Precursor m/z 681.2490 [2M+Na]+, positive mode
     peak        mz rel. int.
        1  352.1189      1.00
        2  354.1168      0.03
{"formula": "C18H20ClN3O", "fragments": "352.1189 C18H20ClN3NaO+", "instrument": "Bruker timsTOF Pro 2", "collision_energy": "40 eV", "ccs": "259.2"}
